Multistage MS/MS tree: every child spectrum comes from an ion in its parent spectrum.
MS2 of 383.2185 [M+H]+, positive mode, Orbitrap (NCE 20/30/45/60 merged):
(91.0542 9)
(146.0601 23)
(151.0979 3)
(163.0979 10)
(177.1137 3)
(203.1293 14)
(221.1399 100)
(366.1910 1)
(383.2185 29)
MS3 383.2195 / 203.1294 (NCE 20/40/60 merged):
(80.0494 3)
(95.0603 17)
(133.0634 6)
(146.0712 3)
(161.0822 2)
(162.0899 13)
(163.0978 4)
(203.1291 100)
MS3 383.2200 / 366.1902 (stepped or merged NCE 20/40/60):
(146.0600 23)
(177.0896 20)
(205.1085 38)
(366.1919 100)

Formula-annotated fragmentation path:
C20H27N6O2+, minus C9H12N2O2 gives C11H15N4+
C20H27N6O2+, minus H3N gives C20H24N5O2+
Formula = C20H26N6O2
Smiles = COc1ccc(CNCC2CC(O)CN2c2cc(N(C)C)ncn2)cc1C#N
